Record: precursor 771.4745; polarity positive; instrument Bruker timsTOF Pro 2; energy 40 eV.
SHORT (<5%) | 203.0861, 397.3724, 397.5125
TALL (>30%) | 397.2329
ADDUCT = [2M+Na]+
FORMULA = C19H30N6O2
FRAGMENTS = 397.2329 C19H30N6NaO2+
